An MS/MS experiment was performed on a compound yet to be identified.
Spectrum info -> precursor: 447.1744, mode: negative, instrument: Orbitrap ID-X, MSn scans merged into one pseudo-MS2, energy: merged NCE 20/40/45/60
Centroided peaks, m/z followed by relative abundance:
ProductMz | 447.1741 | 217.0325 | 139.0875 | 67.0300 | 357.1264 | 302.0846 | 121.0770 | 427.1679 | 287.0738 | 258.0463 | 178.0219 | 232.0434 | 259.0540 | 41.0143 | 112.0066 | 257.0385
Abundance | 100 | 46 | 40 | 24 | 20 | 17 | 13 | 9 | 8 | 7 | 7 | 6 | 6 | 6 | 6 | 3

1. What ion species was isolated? [M-H]-
2. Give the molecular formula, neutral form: C21H23F3N6O2
3. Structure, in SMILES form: OC1CCC(Nc2ncc3nc(Nc4c(F)cc(F)cc4F)n(C4CCOC4)c3n2)CC1
4. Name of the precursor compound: Tanzisertib
